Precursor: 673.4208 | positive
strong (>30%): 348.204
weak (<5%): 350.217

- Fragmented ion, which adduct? [2M+Na]+
- Calc. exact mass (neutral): 325.2154
- Chemical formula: C20H27N3O
- Instrument: Bruker timsTOF Pro 2
- Which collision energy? 60 eV
- Collision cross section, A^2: 268.9
